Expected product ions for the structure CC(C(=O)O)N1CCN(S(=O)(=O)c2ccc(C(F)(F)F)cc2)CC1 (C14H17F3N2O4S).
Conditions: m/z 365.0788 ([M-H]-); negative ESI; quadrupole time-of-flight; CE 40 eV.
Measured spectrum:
321.0887 550 C13H16F3N2O2S-
257.1255 132
229.0960 167
217.1151 246
208.9890 999 C7H4F3O2S-
161.0224 219
160.0378 238
145.0265 285 C7H4F3-
CCS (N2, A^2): 184.4
